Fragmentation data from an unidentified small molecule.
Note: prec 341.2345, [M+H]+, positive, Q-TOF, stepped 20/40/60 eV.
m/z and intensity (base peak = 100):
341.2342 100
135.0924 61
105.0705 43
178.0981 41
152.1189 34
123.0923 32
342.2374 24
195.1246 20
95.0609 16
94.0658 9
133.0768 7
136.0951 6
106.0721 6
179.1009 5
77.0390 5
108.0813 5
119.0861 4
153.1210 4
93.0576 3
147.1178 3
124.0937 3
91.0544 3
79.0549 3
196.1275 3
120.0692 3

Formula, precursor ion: C20H29N4O+
Determine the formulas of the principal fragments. 195.1246 C9H15N4O+; 178.0981 C9H12N3O+; 152.1189 C8H14N3+; 135.0924 C8H11N2+; 123.0923 C7H11N2+
Which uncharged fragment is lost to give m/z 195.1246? C11H14
Class-specific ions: 77.0390 = phenyl
Best-fit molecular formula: C20H28N4O
Detected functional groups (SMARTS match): urea, benzene ring, pyrrolidine, pyrazole
Identify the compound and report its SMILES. Cc1ccc(C(C)(C)CNC(=O)N2CCC(c3cnn(C)c3)C2)cc1
